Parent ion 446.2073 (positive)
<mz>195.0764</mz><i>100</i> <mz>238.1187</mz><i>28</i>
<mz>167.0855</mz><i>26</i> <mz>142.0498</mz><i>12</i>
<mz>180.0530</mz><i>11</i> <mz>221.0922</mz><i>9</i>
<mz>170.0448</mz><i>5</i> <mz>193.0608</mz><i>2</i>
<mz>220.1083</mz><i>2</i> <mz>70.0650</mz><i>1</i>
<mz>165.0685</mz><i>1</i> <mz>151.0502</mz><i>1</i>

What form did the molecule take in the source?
[M+H]+
So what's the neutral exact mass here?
445.2002
Which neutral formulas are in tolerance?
C26H27N3O4 (-0.3 ppm), C16H31ClF3N7S (-0.5 ppm), C20H41Cl2NOS2 (-1.4 ppm), C14H30F3N9S2 (-3.9 ppm), C17H35NO10S (+4.2 ppm); 74 CHNOPSFCl formulas within 5 ppm
Top-ranked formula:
C26H27N3O4
Assign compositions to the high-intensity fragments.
238.1187 C11H16N3O3+, 221.0922 C11H13N2O3+, 195.0764 C9H11N2O3+, 180.0530 C8H8N2O3+, 167.0855 C13H11+
Annotation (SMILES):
COc1cn2c(cc1=O)C(=O)N(CCNC(=O)CC(c1ccccc1)c1ccccc1)CC2
MS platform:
Orbitrap ID-X
Energy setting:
NCE 60
